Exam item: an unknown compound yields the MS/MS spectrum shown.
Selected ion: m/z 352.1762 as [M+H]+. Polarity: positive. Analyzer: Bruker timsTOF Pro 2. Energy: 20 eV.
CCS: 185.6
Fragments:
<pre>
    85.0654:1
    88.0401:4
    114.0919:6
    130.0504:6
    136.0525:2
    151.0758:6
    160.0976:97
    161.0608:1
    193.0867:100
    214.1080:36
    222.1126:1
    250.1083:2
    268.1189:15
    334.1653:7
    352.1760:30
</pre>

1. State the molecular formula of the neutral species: C18H25NO6
2. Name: 2-[3-(2-methoxy-4-methylphenoxy)-N-(oxan-4-yl)propanamido]acetic acid
3. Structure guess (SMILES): COc1cc(C)ccc1OCCC(=O)N(CC(=O)O)C1CCOCC1
